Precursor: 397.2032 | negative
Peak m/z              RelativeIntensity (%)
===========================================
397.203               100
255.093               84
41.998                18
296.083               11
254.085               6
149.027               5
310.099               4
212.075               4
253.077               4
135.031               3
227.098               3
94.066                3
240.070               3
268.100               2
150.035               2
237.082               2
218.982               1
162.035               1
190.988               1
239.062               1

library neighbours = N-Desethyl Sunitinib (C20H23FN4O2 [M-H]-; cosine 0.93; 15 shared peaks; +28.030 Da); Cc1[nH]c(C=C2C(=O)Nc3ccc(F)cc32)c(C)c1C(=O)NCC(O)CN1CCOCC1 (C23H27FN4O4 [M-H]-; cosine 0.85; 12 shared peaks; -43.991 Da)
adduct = [M-H]-
formula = C22H27FN4O2
class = Indoles and derivatives / Indolines
smiles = c1(F)ccc2c(c1)C(=Cc1[nH]c(C)c(C(=O)NCCN(CC)CC)c1C)C(=O)N2
name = Sunitinib
instrument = Orbitrap ID-X
collision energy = stepped or merged NCE 20/45/60
